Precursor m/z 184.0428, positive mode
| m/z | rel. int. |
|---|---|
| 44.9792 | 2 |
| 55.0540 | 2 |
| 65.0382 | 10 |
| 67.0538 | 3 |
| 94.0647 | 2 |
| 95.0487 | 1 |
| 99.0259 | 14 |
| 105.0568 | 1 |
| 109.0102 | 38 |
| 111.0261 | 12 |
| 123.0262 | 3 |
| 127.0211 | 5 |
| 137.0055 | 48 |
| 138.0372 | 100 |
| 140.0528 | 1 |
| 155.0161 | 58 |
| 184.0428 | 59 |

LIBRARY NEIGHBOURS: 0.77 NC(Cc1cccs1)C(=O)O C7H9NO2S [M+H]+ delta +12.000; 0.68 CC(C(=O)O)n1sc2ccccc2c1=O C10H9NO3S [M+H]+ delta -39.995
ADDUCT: [M+H]+
NEUTRAL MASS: 183.0354
FORMULA: C8H9NO2S
NEUTRAL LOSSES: CH2O2 (formic acid (or H2O + CO)) to 138.0372; C2H5NO2 (glycine) to 109.0102
SMILES: O=C(O)C1NCCc2sccc21
INSTRUMENT: Orbitrap ID-X
COLLISION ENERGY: merged NCE 20/30/60
